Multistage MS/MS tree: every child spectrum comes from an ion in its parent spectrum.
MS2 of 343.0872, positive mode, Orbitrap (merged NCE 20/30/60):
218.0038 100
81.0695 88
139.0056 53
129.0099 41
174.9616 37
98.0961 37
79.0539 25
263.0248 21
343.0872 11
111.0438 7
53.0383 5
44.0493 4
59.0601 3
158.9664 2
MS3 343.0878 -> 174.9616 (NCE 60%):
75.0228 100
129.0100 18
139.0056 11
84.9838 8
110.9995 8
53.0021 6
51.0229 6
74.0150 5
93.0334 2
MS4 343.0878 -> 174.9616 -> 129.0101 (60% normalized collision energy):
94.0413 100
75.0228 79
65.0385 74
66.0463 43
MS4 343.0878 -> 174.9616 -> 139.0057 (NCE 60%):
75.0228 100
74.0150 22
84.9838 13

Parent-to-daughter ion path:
C15H20ClN2O3S+ -(C9H16N2O)-> C6H4ClO2S+
Selected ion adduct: [M+H-H2O]+
Best-fit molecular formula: C15H21ClN2O4S
SMILES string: CC(NS(=O)(=O)c1ccc(Cl)cc1)C(=O)NCC1(O)CCCC1
